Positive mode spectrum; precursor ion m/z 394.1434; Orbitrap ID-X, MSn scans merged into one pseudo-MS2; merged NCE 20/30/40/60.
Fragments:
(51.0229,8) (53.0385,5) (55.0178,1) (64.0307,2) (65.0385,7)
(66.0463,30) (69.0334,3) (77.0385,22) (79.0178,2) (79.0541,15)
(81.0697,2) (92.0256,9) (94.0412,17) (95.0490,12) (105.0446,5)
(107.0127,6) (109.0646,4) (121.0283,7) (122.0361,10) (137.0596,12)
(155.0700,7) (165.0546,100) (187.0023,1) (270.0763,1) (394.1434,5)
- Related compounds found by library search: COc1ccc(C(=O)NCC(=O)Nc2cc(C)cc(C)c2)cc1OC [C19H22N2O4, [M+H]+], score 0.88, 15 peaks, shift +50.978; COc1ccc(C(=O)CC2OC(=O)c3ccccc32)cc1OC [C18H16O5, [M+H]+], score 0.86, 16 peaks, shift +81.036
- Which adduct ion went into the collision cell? [M+H]+
- What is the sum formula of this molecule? C18H23N3O5S
- For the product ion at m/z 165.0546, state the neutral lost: C9H15N3O2S
- Identify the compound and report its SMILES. COc1ccc(C(=O)N2CCC(S(=O)(=O)c3nccn3C)CC2)cc1OC
